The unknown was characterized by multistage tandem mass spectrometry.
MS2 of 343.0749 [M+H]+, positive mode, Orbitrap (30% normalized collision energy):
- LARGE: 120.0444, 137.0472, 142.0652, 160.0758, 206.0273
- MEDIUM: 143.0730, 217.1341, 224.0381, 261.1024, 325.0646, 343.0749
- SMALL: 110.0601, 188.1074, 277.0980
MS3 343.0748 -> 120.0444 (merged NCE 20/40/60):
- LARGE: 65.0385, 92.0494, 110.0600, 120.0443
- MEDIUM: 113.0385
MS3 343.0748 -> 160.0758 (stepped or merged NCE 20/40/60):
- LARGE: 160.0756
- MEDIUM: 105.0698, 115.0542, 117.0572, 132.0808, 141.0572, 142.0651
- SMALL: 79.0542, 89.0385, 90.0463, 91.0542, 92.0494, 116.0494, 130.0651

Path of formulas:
C17H15N2O4S+ -(C10H9NO3S)-> C7H6NO+
{"formula": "C17H14N2O4S", "smiles": "Cc1cc(S(=O)(=O)Nc2cccc(C(=O)O)c2)c2ncccc2c1"}
